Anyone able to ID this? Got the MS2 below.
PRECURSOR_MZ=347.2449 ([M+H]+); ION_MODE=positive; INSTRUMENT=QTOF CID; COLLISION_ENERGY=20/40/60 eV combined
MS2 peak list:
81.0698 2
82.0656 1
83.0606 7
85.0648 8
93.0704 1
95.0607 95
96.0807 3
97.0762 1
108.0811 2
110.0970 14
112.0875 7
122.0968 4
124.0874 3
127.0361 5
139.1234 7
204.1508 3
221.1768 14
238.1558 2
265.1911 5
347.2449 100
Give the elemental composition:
C19H30N4O2
What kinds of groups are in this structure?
amide; secondary amine; piperidine; imidazole
Can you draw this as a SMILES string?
Cn1ccnc1CN(C(=O)CC1CCCCO1)C1CC12CCNCC2
Name:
N-{6-azaspiro[2.5]octan-1-yl}-N-[(1-methyl-1H-imidazol-2-yl)methyl]-2-(oxan-2-yl)acetamide
